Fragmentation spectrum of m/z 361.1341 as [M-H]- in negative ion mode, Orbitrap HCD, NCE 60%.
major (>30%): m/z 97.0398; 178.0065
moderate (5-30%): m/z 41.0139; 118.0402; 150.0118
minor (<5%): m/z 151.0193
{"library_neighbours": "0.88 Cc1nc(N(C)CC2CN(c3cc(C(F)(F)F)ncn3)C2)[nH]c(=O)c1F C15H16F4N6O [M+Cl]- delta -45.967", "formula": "C17H22N4O3S", "fragments": "41.0139 CHN2-", "groups": "amide; piperidine; thiophene", "smiles": "CCc1nnc(-c2cc(NC(=O)C3CCN(C(C)=O)CC3)c(C)s2)o1", "name": "1-ACETYL-N-[5-(5-ETHYL-1,3,4-OXADIAZOL-2-YL)-2-METHYLTHIOPHEN-3-YL]PIPERIDINE-4-CARBOXAMIDE"}
